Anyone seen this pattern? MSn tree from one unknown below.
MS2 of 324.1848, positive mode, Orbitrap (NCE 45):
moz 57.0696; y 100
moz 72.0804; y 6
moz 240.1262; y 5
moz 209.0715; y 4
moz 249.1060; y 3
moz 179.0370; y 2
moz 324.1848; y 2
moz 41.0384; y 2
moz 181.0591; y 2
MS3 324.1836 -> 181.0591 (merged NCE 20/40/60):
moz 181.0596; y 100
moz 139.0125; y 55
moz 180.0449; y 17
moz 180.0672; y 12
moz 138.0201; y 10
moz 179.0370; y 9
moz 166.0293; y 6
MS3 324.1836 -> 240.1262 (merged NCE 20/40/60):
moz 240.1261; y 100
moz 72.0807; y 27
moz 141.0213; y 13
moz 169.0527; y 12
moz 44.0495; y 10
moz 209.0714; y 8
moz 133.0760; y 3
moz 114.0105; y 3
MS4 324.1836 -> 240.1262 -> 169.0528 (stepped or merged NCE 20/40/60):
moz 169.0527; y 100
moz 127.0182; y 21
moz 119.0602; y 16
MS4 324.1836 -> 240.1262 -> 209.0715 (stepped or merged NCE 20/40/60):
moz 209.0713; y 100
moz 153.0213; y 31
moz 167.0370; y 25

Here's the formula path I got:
C17H27ClN3O+ -(C5H8O)-> C12H19ClN3+ -(C4H9N)-> C8H10ClN2+
C17H27ClN3O+ -(C5H8O)-> C12H19ClN3+ -(C2H7)-> C10H12ClN3+
{"adduct": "[M+H]+", "formula": "C17H26ClN3O", "smiles": "CCN1CCN(c2c(Cl)cccc2NC(=O)C(C)(C)C)CC1"}
